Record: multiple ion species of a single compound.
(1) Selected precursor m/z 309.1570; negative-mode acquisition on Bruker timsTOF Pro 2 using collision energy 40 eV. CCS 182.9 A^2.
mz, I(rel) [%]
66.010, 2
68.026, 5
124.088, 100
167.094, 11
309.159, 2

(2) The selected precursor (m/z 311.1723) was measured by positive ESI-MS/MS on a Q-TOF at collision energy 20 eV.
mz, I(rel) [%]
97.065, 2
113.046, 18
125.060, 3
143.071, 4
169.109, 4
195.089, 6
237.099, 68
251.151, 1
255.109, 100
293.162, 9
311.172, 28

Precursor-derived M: 310.1643 from 309.1570 as [M-H]-, 310.1650 from 311.1723 as [M+H]+.
{"formula": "C14H22N4O4", "fragments": "from the [M-H]- precursor, 167.094 C7H11N4O-, 124.088 C6H10N3-, 68.026 C2H2N3-", "smiles": "CC(C)(C)n1cnc(C(=O)NC2(CC(=O)O)CCCOC2)n1", "name": "2-[3-(1-tert-butyl-1H-1,2,4-triazole-3-amido)oxan-3-yl]acetic acid"}
